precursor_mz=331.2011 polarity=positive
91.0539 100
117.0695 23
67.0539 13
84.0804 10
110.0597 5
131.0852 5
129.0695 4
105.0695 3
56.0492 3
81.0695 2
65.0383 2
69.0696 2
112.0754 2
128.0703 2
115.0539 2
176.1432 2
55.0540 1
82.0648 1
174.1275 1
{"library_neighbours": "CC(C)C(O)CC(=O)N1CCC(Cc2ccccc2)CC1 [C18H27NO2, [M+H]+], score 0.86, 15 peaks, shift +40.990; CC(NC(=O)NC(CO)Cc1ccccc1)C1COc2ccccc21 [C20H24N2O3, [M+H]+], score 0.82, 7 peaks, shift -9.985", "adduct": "[M+H]+", "candidate_formulas": "C16H30ClF3O (+0.3 ppm), C13H27N6O2P (+1.6 ppm), C19H26N2O3 (-1.6 ppm), C11H28ClFN6O2 (-2.4 ppm), C19H29ClF2 (+3.8 ppm); 14 CHNOPSFCl formulas within 5 ppm", "formula": "C19H26N2O3", "fragments": "131.0852 C10H11+; 129.0695 C10H9+; 117.0695 C9H9+; 110.0597 C6H8NO+; 91.0539 C7H7+; 84.0804 C5H10N+; 67.0539 C5H7+", "groups": "carboxylic acid, urea, benzene ring, piperidine", "smiles": "C1CC(Cc2ccccc2)CCN1C(=O)N1CCC(C(=O)O)CC1", "instrument": "Orbitrap ID-X", "collision_energy": "60% (normalized)"}
